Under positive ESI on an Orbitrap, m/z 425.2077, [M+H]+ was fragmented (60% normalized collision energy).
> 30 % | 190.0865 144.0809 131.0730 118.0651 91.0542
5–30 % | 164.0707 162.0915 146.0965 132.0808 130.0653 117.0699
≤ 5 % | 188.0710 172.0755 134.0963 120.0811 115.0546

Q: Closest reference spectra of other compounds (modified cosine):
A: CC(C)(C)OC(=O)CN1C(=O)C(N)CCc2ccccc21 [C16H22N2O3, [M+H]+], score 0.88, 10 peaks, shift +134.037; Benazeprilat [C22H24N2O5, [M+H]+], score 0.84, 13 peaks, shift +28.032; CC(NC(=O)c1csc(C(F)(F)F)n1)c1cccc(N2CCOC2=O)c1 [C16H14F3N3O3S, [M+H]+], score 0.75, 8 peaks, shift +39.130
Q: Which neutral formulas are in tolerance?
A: C25H32N2S2 (-0.6 ppm), C18H34Cl2N4O3 (-0.9 ppm), C24H28N2O5 (+1.4 ppm), C18H30F2N2O7 (-4.0 ppm); 63 CHNOPSFCl formulas within 5 ppm
Q: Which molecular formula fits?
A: C24H28N2O5
Q: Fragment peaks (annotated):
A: 190.0865 C11H12NO2+; 144.0809 C10H10N+; 131.0730 C9H9N+; 118.0651 C8H8N+; 91.0542 C7H7+
Q: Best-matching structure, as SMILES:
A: CCOC(=O)C(CCc1ccccc1)NC1CCc2ccccc2N(CC(=O)O)C1=O
Q: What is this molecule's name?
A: benazepril
